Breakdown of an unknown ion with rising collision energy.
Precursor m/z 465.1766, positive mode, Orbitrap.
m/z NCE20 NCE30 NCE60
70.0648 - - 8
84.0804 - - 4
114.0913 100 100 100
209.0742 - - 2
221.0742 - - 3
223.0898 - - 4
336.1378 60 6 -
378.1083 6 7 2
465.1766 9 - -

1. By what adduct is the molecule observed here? [M+H]+
2. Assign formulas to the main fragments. 336.1378 C16H22N3O3S+; 114.0913 C6H12NO+
3. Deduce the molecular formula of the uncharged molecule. C22H26F2N4O3S
4. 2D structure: O=C(CSc1nc(=O)n(CCN2CCOCC2)c2c1CCCC2)Nc1ccc(F)c(F)c1
